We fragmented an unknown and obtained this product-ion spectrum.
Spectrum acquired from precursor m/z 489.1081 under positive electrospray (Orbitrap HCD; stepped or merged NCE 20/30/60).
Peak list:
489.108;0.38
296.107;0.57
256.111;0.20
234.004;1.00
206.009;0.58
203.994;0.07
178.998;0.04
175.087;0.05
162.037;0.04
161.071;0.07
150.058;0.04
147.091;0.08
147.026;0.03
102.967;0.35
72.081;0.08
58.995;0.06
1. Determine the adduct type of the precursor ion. [M+H]+
2. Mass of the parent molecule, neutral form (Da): 488.1011
3. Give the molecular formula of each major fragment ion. 296.107 C13H18N3O3S+, 234.004 C11H8NOS2+, 206.009 C10H8NS2+
4. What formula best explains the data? C22H24N4O3S3
5. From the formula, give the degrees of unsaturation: 13
6. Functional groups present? amide, aniline nitrogen, sulfonamide, thioether, benzene ring, piperazine, thiazole
7. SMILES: CS(=O)(=O)N1CCN(c2ccccc2NC(=O)CSc2nc(-c3ccccc3)cs2)CC1
